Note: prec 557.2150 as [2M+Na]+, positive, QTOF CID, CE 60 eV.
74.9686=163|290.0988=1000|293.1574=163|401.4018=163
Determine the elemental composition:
C14H13N5O
